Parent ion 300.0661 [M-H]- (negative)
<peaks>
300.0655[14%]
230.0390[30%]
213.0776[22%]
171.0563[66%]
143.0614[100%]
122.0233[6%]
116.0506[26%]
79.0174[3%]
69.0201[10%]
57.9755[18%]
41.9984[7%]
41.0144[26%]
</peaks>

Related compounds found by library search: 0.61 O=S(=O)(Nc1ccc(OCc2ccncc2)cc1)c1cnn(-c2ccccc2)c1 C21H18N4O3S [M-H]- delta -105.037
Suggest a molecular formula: C12H11N7OS
Are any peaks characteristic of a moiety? 41.9984 = cyanate
Please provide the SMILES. O=C(Nc1nncs1)C(Cc1ccccc1)n1cnnn1
Instrument: Orbitrap ID-X, MSn scans merged into one pseudo-MS2
Energy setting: stepped or merged NCE 20/30/40/60
